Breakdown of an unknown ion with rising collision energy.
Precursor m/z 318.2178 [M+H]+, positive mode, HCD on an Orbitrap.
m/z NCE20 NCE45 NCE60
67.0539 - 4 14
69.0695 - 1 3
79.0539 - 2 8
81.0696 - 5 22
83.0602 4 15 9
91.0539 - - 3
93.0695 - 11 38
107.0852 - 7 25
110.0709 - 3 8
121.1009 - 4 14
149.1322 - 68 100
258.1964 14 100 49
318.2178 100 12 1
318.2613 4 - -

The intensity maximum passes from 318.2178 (C18H28N3O2+) at low energy to 149.1322 (C11H17+) at high energy.
1. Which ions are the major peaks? 258.1964 C16H24N3+; 149.1322 C11H17+; 121.1009 C9H13+; 107.0852 C8H11+; 93.0695 C7H9+; 83.0602 C4H7N2+; 81.0696 C6H9+
2. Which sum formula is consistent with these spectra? C18H27N3O2
3. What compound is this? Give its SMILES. COC(=O)C(CC1C=NC=N1)NCC12CC3CC(CC(C3)C1)C2
4. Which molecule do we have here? M2 ion channel blocker
